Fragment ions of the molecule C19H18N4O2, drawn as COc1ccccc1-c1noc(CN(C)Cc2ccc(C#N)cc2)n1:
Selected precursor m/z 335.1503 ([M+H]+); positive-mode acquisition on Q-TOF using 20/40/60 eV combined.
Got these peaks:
mz,intensity
89.0390,10
116.0494,100
159.0926,73
169.0540,3
171.0457,2
284.1236,2
Ion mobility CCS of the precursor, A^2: 168.6
